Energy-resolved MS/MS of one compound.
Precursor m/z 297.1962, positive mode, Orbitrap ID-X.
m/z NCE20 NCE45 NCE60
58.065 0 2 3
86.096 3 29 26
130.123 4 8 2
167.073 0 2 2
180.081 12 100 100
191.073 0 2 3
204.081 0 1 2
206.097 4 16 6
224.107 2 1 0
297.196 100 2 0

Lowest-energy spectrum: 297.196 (C19H25N2O+) on top. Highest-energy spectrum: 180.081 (C13H10N+) on top.
ADDUCT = [M+H]+
FRAGMENTS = 206.097 C15H12N+; 180.081 C13H10N+; 86.096 C5H12N+
FORMULA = C19H24N2O
SMILES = c1cccc2c3ccccc3n(CC(O)CN(CC)CC)c12
